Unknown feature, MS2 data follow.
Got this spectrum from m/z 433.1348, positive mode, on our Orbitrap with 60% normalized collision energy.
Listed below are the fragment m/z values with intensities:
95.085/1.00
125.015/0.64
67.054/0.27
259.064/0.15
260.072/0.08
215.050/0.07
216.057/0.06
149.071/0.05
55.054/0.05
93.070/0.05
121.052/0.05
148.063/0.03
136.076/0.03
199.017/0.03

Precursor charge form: [M+H]+
Write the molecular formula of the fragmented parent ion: C22H26ClN2O3S+
Which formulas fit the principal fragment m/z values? 259.064 C14H12ClN2O+; 216.057 C13H11ClN+; 136.076 C8H10NO+; 125.015 C7H6Cl+; 95.085 C7H11+; 93.070 C7H9+; 67.054 C5H7+; 55.054 C4H7+
m/z 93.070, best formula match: C7H9+
What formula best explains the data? C22H25ClN2O3S
Can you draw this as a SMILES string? CS(=O)(=O)N(Cc1ccccc1Cl)c1ccc(C(=O)NC2CC3CCC2C3)cc1
